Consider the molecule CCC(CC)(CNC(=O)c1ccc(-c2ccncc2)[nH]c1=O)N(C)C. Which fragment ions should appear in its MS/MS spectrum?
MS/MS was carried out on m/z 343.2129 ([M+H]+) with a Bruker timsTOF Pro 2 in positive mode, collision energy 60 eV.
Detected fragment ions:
>30%: 117.058 171.056 199.051 | 5-30%: 116.050 142.053 143.061 | <5%: 79.042 89.039 105.045 155.061 198.066
